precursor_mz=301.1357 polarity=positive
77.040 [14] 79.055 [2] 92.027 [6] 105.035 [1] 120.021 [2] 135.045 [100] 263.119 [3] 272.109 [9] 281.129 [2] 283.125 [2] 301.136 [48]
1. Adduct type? [M+H]+
2. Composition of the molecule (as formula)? C17H17FN2O2
3. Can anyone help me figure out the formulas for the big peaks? 272.109 C16H15FNO2+; 135.045 C8H7O2+
4. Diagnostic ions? 135.045 = methylenedioxybenzyl or methoxybenzoyl
5. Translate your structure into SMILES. c12ccc(NC(=O)c3ccccc3OC)c(F)c1CCNC2
6. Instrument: Bruker timsTOF Pro 2
7. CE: 20/40/60 eV combined
8. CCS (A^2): 181.5
